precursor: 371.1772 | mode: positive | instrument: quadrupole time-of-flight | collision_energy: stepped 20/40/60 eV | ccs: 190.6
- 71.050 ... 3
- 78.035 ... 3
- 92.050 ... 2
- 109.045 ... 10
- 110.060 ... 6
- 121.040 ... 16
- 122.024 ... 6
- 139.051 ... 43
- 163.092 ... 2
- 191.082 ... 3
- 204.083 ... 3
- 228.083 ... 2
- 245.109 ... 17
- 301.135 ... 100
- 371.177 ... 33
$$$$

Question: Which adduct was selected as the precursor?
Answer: [M+H]+
Question: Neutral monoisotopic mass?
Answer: 370.1693
Question: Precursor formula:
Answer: C21H24FN2O3+
Question: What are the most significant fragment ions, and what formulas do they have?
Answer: 301.135 C17H18FN2O2+; 245.109 C14H14FN2O+; 204.083 C12H11FNO+; 139.051 C6H7N2O2+; 122.024 C6H4NO2+; 121.040 C6H5N2O+; 110.060 C6H8NO+; 109.045 C7H6F+
Question: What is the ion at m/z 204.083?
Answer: C12H11FNO+
Question: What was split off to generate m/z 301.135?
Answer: C4H6O
Question: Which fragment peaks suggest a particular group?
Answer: 109.045 = fluorobenzyl
Question: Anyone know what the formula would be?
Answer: C21H23FN2O3
Question: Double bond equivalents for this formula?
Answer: 11
Question: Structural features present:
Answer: amide, benzene ring, pyridine, aryl fluoride
Question: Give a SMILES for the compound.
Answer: O=C(NC1(Cc2cccc(F)c2)CCC1)c1ccnc(OC2CCOC2)c1
